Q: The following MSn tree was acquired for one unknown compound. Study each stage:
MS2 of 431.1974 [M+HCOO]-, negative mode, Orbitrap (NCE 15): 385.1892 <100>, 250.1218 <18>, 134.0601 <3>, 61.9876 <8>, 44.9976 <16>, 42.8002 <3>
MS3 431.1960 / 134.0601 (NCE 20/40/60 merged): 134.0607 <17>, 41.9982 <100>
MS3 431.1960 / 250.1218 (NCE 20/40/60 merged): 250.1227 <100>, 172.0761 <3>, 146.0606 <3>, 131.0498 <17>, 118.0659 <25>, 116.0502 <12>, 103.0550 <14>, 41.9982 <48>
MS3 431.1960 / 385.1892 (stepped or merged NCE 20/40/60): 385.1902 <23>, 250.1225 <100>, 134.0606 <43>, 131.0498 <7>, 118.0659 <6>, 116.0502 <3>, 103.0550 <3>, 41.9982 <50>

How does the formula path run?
C26H27N2O4-, minus CH2O2 gives C25H25N2O2-
Top-ranked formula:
C25H26N2O2
Connectivity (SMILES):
Cc1ccc(CNC(=O)C(Cc2ccccc2)NC(=O)c2ccc(C)cc2)cc1
